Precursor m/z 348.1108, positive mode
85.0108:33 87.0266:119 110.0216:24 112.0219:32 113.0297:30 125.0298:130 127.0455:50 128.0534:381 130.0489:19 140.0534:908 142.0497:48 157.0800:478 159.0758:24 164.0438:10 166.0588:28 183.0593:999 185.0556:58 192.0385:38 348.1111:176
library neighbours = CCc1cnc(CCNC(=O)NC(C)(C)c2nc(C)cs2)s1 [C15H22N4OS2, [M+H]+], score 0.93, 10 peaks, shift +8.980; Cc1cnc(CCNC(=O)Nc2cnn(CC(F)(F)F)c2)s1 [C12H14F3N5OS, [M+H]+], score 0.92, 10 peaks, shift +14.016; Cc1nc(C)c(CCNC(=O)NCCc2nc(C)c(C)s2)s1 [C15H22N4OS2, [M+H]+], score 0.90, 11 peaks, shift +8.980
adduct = [M+H]+
candidate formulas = C9H20Cl2FN7O2 (-1.2 ppm), C13H16F3N5OS (+2.2 ppm), C16H15F2N5S (+5.5 ppm), C9H23Cl2N7OS (-7.7 ppm), C15H19F2NO4S (+9.3 ppm); 80 CHNOPSFCl formulas within 10 ppm
formula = C13H16F3N5OS
fragments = 192.0385 C6H5F3N3O+; 183.0593 C8H11N2OS+; 140.0534 C7H10NS+; 128.0534 C6H10NS+; 112.0219 C5H6NS+
rdbe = 7
smiles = CCc1cnc(CCNC(=O)Nc2cnn(CC(F)(F)F)c2)s1
instrument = Bruker timsTOF Pro 2
collision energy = 20/40/60 eV combined
ccs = 179.8
